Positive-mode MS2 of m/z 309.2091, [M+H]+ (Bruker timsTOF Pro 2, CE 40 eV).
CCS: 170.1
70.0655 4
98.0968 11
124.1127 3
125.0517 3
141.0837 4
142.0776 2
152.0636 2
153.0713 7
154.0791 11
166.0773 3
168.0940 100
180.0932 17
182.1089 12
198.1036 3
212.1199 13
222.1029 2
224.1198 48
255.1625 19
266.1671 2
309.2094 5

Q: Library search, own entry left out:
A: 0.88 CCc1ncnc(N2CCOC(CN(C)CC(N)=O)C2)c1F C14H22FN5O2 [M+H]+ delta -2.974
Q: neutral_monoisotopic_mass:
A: 308.2012
Q: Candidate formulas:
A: C16H25FN4O (+1.9 ppm), C16H33FS2 (+3.4 ppm), C19H24N4 (+5.6 ppm), C13H29FN4OS (-9.0 ppm), C18H28O4 (+9.9 ppm); 15 CHNOPSFCl formulas within 10 ppm
Q: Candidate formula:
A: C16H25FN4O
Q: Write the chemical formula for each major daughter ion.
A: 255.1625 C12H20FN4O+; 224.1198 C11H15FN3O+; 168.0940 C8H11FN3+
Q: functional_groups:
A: tertiary amine, morpholine, pyrimidine, aryl fluoride
Q: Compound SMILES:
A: CCc1ncnc(N2CCOC(CN(C)CC3CC3)C2)c1F
